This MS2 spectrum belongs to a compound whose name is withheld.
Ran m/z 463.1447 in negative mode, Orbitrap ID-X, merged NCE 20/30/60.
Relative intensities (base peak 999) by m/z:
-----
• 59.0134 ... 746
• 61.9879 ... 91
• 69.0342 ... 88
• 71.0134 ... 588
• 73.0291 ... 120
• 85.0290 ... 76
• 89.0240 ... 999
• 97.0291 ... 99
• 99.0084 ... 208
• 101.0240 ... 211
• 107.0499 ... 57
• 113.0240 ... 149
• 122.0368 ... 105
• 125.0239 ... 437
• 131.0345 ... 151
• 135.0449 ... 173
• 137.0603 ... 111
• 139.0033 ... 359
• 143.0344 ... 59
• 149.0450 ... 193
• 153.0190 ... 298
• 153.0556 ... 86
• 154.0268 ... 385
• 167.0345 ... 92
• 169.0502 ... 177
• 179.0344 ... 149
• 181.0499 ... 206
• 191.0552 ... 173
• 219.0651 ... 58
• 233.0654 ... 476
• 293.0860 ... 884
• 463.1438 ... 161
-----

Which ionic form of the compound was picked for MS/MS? [M-H]-
Suggest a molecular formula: C19H28O13
In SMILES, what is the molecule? COc1cc(OC2OC(COC3OCC(O)(CO)C3O)C(O)C(O)C2O)cc(OC)c1O
